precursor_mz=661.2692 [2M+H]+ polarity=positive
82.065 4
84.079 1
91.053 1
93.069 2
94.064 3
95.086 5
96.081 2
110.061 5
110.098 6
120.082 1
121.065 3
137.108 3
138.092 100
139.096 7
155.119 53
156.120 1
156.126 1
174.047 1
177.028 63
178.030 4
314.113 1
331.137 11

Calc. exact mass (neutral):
330.1304
What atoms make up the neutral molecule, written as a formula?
C14H17F3N4O2
Give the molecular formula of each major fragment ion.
331.137 C14H18F3N4O2+, 155.119 C8H15N2O+, 138.092 C8H12NO+, 137.108 C8H13N2+, 110.098 C7H12N+, 95.086 C7H11+, 94.064 C6H8N+, 82.065 C5H8N+
Groups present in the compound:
amide, lactam, pyrazole, trifluoromethyl
Inferred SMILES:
Cc1[nH]nc(C(F)(F)F)c1C(=O)NC1CCC(=O)NC12CCC2
MS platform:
Bruker timsTOF Pro 2
Energy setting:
60 eV
Collision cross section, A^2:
241.0
